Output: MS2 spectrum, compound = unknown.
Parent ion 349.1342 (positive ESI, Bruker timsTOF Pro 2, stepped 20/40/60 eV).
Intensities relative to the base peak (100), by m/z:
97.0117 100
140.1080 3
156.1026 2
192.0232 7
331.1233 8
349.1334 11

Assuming [M+H]+, what neutral mass results? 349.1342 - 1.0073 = 348.1269 Da.
Neutral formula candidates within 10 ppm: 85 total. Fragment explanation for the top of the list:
C11H15F3N8O2 -0.2 ppm, 100%
C13H18F6N2O2 -0.9 ppm, 100%
C12H20N4O8 -3.4 ppm, 100%
C16H20N4O3S +3.8 ppm, 100%
In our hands C16H20N4O3S and C12H20N4O8 covered the product ions equally; we went with C16H20N4O3S (+3.8 ppm, RDBE 9).
Fragment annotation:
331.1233 C16H19N4O2S+, loss of water (H2O)
192.0232 C8H6N3OS+, loss of C8H15NO2
97.0117 C5H5S+, loss of C11H16N4O3
Suggested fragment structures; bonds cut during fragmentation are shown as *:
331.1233 *C(=O)CCC1CCCCN1C(=O)c1cn(Cc2cccs2)nn1
192.0232 *C(=O)c1cn(Cc2cccs2)nn1
97.0117 *Cc1cccs1
Verdict: c1(C(=O)N2CCCCC2CCC(=O)O)cn(Cc2cccs2)nn1 (formula C16H20N4O3S).
